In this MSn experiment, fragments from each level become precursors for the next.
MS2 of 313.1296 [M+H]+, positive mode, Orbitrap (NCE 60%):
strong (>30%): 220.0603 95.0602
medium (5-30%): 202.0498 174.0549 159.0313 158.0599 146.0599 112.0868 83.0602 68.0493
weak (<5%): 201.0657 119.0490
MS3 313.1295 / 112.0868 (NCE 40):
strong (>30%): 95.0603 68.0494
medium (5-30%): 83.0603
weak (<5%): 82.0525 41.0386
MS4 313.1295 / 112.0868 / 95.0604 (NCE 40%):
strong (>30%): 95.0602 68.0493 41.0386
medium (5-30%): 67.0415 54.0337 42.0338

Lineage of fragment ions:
C16H17N4O3+, minus C11H7NO3 gives C5H10N3+, minus H3N gives C5H7N2+
1. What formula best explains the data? C16H16N4O3
2. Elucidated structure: COc1ccc2c(=O)c(C(=O)NCCc3cnc[nH]3)c[nH]c2c1
